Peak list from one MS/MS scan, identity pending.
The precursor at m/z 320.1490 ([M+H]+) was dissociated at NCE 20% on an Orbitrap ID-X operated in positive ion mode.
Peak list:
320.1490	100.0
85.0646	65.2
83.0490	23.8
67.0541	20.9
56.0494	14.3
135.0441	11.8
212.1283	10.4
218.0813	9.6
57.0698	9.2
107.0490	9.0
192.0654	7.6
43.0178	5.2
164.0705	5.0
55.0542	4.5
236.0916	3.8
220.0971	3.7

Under [M+H]+, neutral M equals 320.1490 - 1.0073 = 319.1417 Da.
Searched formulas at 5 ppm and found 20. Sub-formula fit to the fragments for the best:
C15H23F2NO2S -0.1 ppm, 100%
C17H21NO5 -0.8 ppm, 100%
C11H22N5O4P +2.5 ppm, 96%
Coverage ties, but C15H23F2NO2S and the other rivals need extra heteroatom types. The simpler C17H21NO5 is right (-0.8 ppm; RDBE 8).
With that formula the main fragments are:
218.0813 C12H12NO3+, loss of C5H10O2
212.1283 C11H18NO3+, loss of C6H4O2
135.0441 C8H7O2+, loss of C9H15NO3
107.0490 C7H7O+, loss of C10H15NO4
85.0646 C5H9O+, loss of C12H13NO4
83.0490 C5H7O+, loss of C12H15NO4
67.0541 C5H7+, loss of C12H15NO5
57.0698 C4H9+, loss of C13H13NO5; butyl cation
56.0494 C3H6N+, loss of C14H16O5
Answer: C17H21NO5, O=C(C1COc2ccccc2O1)N1CC(OCC2CCOC2)C1
Exact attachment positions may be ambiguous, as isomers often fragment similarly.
